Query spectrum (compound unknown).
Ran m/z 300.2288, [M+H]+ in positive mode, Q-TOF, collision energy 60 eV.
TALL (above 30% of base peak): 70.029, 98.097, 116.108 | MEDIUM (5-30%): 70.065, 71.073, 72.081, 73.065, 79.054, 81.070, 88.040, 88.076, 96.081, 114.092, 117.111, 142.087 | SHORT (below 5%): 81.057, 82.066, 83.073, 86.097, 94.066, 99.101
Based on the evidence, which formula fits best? C15H29N3O3
Known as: 2,2-dimethyl-N-[2-methyl-2-(morpholin-4-yl)propyl]morpholine-4-carboxamide
Structure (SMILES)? CC1(C)CN(C(=O)NCC(C)(C)N2CCOCC2)CCO1
